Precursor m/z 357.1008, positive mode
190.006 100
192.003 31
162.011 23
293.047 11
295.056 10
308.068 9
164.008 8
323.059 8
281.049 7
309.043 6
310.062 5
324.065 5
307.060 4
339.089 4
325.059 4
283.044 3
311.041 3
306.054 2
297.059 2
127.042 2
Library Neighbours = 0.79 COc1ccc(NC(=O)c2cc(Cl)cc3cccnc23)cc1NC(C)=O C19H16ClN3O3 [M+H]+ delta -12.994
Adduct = [M+H]+
Formula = C19H17ClN2O3
Fragments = 293.047 C17H10ClN2O+, 190.006 C10H5ClNO+, 162.011 C9H5ClN+
Groups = amide; methoxy; benzene ring; pyridine; aryl chloride
Smiles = COc1cc(C)c(NC(=O)c2cc(Cl)cc3cccnc23)cc1OC
Instrument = Bruker timsTOF Pro 2
Collision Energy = 40 eV
Ccs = 188.7
